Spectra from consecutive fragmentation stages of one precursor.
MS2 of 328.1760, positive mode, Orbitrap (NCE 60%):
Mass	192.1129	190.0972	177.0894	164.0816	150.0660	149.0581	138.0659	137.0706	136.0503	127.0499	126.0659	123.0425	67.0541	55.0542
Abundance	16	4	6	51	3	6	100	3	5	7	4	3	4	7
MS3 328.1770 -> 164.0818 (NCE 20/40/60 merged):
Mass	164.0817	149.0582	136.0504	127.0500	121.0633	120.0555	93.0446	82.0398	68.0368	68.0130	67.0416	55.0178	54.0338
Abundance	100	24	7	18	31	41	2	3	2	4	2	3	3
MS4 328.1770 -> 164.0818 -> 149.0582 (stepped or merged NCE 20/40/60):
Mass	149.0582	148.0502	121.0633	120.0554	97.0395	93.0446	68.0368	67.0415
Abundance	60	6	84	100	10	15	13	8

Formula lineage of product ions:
C17H22N5O2+ -(C9H12N2O)-> C8H10N3O+ -(CH3)-> C7H7N3O+
- Anyone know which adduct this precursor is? [M+H]+
- What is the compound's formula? C17H21N5O2
- What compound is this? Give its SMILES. COc1cnc(N2CCC(COc3ccc(C4CC4)nn3)C2)nc1
